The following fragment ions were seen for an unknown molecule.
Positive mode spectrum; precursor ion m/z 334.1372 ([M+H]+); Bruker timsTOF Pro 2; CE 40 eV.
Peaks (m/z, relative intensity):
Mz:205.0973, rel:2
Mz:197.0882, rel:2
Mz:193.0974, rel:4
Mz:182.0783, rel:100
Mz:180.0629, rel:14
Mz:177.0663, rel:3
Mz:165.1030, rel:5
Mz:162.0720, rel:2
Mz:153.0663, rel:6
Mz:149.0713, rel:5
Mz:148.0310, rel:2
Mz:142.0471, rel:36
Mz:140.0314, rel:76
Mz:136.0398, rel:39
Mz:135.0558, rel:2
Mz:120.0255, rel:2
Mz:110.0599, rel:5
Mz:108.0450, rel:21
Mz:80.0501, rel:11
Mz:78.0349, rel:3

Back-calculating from [M+H]+, 334.1372 - 1.0073 yields a neutral mass of 333.1299 Da.
Formula: C17H17F2N3O2, +3.1 ppm, RDBE 10 (one of 52 candidates at 10 ppm).
Here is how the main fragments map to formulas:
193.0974 C10H13N2O2+, loss of C7H5F2N
182.0783 C10H10F2N+, loss of C7H8N2O2
180.0629 C10H8F2N+, loss of C7H10N2O2
153.0663 C7H9N2O2+, loss of C10H9F2N
149.0713 C8H9N2O+, loss of C9H9F2NO
142.0471 C7H6F2N+, loss of C10H12N2O2
140.0314 C7H4F2N+, loss of C10H14N2O2
136.0398 C7H6NO2+, loss of C10H12F2N2
110.0599 C6H8NO+, loss of C11H10F2N2O
Q: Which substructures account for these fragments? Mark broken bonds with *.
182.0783 *C1CCN(c2c(F)cccc2F)C1
180.0629 *C1CCN(c2c(F)cccc2F)C1
153.0663 *NC(=O)c1ccn(C)c(=O)c1
136.0398 *C(=O)c1ccn(C)c(=O)c1
Best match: Cn1ccc(C(=O)NC2CCN(c3c(F)cccc3F)C2)cc1=O [C17H17F2N3O2]
